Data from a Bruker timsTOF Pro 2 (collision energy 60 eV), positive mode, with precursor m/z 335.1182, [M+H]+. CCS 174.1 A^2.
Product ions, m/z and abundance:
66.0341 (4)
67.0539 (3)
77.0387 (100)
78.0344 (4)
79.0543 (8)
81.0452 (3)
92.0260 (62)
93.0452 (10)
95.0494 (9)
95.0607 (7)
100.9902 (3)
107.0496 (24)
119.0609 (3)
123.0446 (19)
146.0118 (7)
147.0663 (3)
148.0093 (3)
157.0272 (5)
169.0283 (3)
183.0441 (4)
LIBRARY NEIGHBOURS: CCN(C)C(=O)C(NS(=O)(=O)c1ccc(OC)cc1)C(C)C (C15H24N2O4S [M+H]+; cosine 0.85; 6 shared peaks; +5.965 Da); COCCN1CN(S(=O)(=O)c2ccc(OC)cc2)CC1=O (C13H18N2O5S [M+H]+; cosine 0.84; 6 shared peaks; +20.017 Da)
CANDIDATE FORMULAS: C14H23ClN2O3S (-2.6 ppm), C9H17F3N4O6 (+2.7 ppm), C15H18N4O3S (+2.9 ppm), C17H16F2N2O3 (-5.9 ppm), C12H19F5N2OS (-8.7 ppm); 76 CHNOPSFCl formulas within 10 ppm
FORMULA: C15H18N4O3S
PRECURSOR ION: C15H19N4O3S+
FRAGMENTS: 107.0496 C7H7O+, 93.0452 C5H5N2+, 77.0387 C6H5+
DIAGNOSTIC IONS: 77.0387 = phenyl
RDBE: 9
GROUPS: methoxy, secondary amine, sulfonamide, benzene ring, pyrimidine
SMILES: n1cncc(CNC2CN(S(=O)(=O)c3ccc(OC)cc3)C2)c1
